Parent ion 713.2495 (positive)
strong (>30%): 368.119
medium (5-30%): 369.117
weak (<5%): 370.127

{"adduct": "[2M+Na]+", "formula": "C18H17F2N3O2", "instrument": "Bruker timsTOF Pro 2", "collision_energy": "20/40/60 eV combined", "ccs": "249.2"}
